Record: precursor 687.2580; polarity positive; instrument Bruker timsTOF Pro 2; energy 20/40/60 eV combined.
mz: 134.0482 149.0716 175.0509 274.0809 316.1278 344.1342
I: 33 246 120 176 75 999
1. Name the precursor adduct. [2M+H]+
2. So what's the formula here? C14H16F3N5O2
3. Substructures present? amide, methoxy, benzene ring, trifluoromethyl
4. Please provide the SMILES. FC(F)(F)CN(C(=O)c1ccc(OC)c(-n2cnnn2)c1)C(C)C
